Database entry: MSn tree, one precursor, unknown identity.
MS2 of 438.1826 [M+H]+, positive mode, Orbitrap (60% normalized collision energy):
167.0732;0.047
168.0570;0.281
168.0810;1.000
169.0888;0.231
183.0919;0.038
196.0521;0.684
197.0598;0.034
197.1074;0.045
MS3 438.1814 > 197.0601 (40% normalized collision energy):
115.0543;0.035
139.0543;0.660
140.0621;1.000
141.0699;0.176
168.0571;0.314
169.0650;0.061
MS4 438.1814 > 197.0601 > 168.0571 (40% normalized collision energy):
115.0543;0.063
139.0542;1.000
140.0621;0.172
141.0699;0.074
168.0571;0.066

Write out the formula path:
C27H24N3O3+ -(C14H15N3O)-> C13H9O2+ -(CHO)-> C12H8O+
formula: C27H23N3O3
smiles: CN(Cc1cccc(-c2ccncc2)c1)C(=O)Oc1ccc(-c2ccc(C(N)=O)cc2)cc1
